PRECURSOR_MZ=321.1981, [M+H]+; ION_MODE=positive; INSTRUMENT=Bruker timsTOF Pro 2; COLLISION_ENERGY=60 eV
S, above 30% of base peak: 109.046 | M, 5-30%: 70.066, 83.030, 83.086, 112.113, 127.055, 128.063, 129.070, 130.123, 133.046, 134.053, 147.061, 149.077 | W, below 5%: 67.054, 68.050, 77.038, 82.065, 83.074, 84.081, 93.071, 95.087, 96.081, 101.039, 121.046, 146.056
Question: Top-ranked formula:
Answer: C18H25FN2O2
Question: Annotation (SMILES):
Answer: CC1(CO)CCN(C(=O)NC2CC(c3ccc(F)cc3)C2)CC1
